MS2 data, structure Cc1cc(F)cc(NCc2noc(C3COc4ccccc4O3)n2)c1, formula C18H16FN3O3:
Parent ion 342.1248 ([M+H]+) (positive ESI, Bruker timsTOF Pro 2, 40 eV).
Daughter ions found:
abundant, above 30% of base peak at m/z 163.0677 138.0724 [C8H9FN+] 135.0451.
less abundant, 5-30% at m/z 219.0811 214.0988 180.0945 [C9H11FN3+] 178.0791 [C9H9FN3+] 164.0661 160.0880 151.0678 136.0561 [C8H7FN+] 110.0533 [C7H7F+] 109.0457 [C7H6F+] 107.0500.
low abundance, below 5% at m/z 218.0733 [C11H9FN3O+] 148.0446.
